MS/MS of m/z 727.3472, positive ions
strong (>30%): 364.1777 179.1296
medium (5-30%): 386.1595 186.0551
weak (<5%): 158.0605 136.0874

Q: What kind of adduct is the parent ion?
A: [2M+H]+
Q: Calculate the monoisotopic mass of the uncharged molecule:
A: 363.1695
Q: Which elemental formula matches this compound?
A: C20H21N5O2
Q: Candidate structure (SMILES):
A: O=C(Cc1cc2ccccc2[nH]c1=O)N1CCCN(c2cccnn2)CC1
Q: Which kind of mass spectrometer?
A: Bruker timsTOF Pro 2
Q: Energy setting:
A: 20/40/60 eV combined
Q: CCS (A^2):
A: 249.6
